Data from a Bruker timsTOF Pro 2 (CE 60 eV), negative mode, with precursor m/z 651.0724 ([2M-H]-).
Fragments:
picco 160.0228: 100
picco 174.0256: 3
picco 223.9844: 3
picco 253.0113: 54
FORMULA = C13H14N2O4S2
SMILES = CC(C(=O)O)N(C)S(=O)(=O)c1csc(-c2ccccc2)n1
